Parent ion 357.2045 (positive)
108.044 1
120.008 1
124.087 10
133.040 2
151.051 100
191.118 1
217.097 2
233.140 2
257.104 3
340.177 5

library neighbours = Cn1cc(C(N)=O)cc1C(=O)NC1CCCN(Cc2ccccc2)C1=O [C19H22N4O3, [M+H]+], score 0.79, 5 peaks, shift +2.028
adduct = [M+H]+
formula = C18H24N6O2
fragments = 340.177 C18H22N5O2+, 151.051 C7H7N2O2+, 124.087 C6H10N3+
neutral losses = H3N (ammonia) to 340.177
smiles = Cn1cc(C(N)=O)cc1C(=O)N1CCCCC1c1nnc2n1CCCC2
instrument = Bruker timsTOF Pro 2
collision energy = 40 eV
